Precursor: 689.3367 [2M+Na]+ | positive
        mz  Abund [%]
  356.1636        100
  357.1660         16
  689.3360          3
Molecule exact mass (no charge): 333.1740. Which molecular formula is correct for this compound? C19H24FNO3. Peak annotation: 356.1636 C19H24FNNaO3+. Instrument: Bruker timsTOF Pro 2. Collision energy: 20/40/60 eV combined. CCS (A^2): 293.8.
